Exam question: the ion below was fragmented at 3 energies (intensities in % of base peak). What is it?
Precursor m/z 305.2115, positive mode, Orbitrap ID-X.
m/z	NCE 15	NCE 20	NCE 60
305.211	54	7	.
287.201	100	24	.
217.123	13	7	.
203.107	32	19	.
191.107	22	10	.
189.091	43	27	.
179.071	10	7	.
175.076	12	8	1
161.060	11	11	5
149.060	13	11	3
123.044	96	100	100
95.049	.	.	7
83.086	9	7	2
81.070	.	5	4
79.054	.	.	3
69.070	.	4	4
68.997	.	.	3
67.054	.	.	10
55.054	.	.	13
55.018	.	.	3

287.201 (C19H27O2+) dominates at low energy and 123.044 (C7H7O2+) at high energy.
Adduct	[M+H-H2O]+
Formula	C19H30O4
Class	Fatty Acyls / Fatty alcohols
Smiles	C(CCCCCCC(=O)Cc1cc(O)cc(O)c1)CCC(C)O
